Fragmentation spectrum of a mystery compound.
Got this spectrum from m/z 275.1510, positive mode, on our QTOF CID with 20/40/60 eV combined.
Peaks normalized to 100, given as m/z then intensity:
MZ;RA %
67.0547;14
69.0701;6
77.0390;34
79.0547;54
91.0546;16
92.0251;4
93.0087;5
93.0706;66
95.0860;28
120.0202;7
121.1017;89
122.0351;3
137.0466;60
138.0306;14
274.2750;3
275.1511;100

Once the [M+H]+ adduct is accounted for, M = 275.1510 - 1.0073 = 274.1437 Da.
Candidate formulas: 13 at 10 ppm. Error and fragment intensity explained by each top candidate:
C11H19FN4O3 -1.4 ppm, 76%
C14H18N4O2 +2.7 ppm, 99%
C12H23N2O3P -3.3 ppm, 76%
C14H26OS2 +4.4 ppm, 79%
C9H19ClN8 +5.8 ppm, 94%
Best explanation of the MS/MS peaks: C14H18N4O2 (+2.7 ppm, RDBE 8).
What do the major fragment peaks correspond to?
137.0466 C5H5N4O+, loss of C9H14O
95.0860 C7H11+, loss of C7H8N4O2
93.0087 C4HN2O+, loss of C10H18N2O
69.0701 C5H9+, loss of C9H10N4O2
67.0547 C5H7+, loss of C9H12N4O2
Substructures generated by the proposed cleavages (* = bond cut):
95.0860 *CCC1CCCC1
93.0087 *c1c[nH]c(=O)cn1
69.0701 *C1CCCC1
67.0547 *C1CCCC1
The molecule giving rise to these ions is C(Cc1nc(-c2c[nH]c(=O)cn2)no1)CC1CCCC1 (C14H18N4O2).
